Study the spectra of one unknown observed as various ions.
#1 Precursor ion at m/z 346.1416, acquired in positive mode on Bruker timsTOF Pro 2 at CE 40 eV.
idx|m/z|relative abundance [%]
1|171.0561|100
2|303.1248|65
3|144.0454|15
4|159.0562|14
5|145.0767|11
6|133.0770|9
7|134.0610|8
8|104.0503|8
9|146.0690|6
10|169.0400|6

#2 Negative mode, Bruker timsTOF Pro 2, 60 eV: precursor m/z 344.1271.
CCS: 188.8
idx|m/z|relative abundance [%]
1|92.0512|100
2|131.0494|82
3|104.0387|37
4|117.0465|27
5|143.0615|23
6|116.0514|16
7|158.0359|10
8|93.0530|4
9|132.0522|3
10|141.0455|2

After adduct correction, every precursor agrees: 345.1343 from 346.1416 as [M+H]+, 345.1344 from 344.1271 as [M-H]-.
Question: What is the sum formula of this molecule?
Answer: C18H15N7O
Question: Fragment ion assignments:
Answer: from the [M+H]+ precursor, 171.0561 C10H7N2O+; 169.0400 C10H5N2O+; 145.0767 C9H9N2+; 104.0503 C7H6N+
Question: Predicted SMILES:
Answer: Cn1nnnc1-c1cccc(NC(=O)c2cnn(-c3ccccc3)c2)c1
